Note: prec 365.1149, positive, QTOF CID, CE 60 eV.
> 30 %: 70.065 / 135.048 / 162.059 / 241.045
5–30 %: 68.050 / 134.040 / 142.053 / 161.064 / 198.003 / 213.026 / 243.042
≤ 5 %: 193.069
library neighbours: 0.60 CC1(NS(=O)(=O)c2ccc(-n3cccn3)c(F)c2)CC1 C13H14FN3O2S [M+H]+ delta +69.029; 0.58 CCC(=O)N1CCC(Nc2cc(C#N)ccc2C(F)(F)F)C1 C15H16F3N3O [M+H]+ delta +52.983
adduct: [M+H]+
neutral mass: 364.1068
formula: C15H19F3N2O3S
fragments: 70.065 C4H8N+; 68.050 C4H6N+
diagnostic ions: 70.065 = pyrrolinium (proline/pyrrolidine immonium)
smiles: CCC(=O)N1CCC(Nc2ccc(S(C)(=O)=O)cc2C(F)(F)F)C1
